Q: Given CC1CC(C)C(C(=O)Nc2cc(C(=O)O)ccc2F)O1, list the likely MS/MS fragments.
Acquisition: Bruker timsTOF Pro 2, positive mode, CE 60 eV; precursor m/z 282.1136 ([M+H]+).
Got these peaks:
mz:
154.030 128.050 126.036 112.057 108.024 107.013 106.029 99.025 98.041 92.050 90.036 83.030 81.071 79.055 78.034 77.039
Abundance:
410 193 425 180 599 195 1000 793 135 132 282 824 367 536 359 315
